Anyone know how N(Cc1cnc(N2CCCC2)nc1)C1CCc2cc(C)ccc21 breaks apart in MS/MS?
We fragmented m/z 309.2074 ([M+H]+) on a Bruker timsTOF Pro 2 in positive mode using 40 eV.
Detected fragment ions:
68.049(4) "C4H6N+" | 70.065(4) "C4H8N+" | 95.060(5) "C5H7N2+" | 108.056(2) "C5H6N3+" | 131.086(3) "C10H11+" | 135.092(3) | 146.097(15) "C10H12N+" | 150.103(5) "C8H12N3+" | 164.119(100) "C9H14N3+"
Collision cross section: 171.7
